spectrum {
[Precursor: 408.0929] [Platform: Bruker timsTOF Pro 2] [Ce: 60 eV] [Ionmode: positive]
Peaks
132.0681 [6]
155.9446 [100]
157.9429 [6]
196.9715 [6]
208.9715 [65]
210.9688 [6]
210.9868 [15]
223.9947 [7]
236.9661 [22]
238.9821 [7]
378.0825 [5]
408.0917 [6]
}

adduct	[M+H]+
formula	C18H22BrN3O3
smiles	C1CC2(CCO1)CCN(C(=O)c1c(C)nc3ccc(Br)cn13)CCO2
